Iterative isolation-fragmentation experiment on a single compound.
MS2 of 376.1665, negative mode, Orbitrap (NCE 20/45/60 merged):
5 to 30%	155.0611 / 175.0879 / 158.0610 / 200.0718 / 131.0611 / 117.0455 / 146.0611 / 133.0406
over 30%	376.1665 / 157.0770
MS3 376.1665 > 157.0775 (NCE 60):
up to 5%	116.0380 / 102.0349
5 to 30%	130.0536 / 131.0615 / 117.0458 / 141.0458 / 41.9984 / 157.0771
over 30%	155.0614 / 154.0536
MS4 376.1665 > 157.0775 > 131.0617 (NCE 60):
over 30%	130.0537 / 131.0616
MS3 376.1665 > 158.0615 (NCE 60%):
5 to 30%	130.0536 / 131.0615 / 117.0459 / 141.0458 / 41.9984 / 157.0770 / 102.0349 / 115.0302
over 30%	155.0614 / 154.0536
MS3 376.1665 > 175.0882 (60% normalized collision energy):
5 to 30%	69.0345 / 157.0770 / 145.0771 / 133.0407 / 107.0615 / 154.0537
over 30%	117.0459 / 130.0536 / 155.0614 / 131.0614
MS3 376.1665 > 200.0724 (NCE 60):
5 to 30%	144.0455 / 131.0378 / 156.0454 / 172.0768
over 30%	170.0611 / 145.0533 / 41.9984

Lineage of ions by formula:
C22H22N3O3- -(C12H13NO3)-> C10H9N2- -(C2H2)-> C8H7N2-
C22H22N3O3- -(C12H14N2O2)-> C10H8NO-
C22H22N3O3- -(C12H11NO2)-> C10H11N2O-
C22H22N3O3- -(C10H12N2O)-> C12H10NO2-
1. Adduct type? [M-H]-
2. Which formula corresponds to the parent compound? C22H23N3O3
3. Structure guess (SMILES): O=C1Cc2cc(CCCC(=O)Nc3ccccc3N3CCCC3=O)ccc2N1
